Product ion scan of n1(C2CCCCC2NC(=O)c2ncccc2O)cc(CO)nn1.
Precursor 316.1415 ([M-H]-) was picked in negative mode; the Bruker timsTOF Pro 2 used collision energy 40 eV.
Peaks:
68.0256 [30.0] [C2H2N3-]
94.0302 [70.5] [C5H4NO-]
98.0366 [100.0] [C3H4N3O-]
137.0349 [9.6] [C6H5N2O2-]
137.1086 [38.0] [C8H13N2-]
138.0180 [10.1]
167.1192 [16.6] [C9H15N2O-]
217.0986 [42.1] [C12H13N2O2-]
